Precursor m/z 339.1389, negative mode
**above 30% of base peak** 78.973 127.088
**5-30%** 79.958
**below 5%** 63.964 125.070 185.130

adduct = [M-H]-
formula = C16H24N2O4S
smiles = O=C(NCCCO)C1CCN(S(=O)(=O)Cc2ccccc2)CC1
name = N-(3-hydroxypropyl)-1-phenylmethanesulfonylpiperidine-4-carboxamide
instrument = Bruker timsTOF Pro 2
collision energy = 60 eV
ccs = 177.8
